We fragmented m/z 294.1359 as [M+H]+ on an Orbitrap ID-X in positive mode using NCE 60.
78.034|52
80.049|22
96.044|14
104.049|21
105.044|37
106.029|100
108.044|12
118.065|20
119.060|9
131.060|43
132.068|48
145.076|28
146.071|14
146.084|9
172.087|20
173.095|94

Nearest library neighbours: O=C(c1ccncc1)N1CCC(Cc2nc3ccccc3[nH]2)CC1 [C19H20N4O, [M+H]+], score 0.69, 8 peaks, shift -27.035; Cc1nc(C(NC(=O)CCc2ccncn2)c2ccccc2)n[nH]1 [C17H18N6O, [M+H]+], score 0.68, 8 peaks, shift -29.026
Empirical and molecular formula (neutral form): C16H15N5O
MS2 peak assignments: 173.095 C10H11N3+, 106.029 C6H4NO+, 105.044 C6H5N2+, 80.049 C5H6N+, 78.034 C5H4N+
Unsaturation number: 12
SMILES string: c1cc(CNC(=O)c2cccnc2)cnc1-n1ccnc1C
